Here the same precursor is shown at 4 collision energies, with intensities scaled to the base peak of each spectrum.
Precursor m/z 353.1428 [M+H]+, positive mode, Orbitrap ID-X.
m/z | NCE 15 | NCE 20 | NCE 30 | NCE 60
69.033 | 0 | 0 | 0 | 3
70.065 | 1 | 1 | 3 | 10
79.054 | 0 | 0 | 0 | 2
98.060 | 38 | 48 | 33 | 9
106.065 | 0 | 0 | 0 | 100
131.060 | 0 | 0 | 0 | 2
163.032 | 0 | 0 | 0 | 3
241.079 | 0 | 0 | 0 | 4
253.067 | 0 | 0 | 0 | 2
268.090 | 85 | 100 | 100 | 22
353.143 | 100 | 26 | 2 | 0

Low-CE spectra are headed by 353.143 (C19H21N4OS+); high-CE spectra are headed by 106.065 (C7H8N+).
- So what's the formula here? C19H20N4OS
- Proposed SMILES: CCc1cc2c(Nc3ccc(CN4CCCC4=O)cc3)ncnc2s1
